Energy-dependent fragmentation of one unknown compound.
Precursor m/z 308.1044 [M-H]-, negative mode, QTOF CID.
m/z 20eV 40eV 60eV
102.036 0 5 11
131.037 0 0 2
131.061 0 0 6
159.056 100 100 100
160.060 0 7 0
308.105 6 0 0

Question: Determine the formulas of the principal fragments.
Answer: 159.056 C9H7N2O-, 102.036 C7H4N-
Question: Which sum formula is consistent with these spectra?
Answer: C17H15N3O3
Question: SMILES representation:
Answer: COc1ccc(NC(=O)Cc2n[nH]c(=O)c3ccccc23)cc1
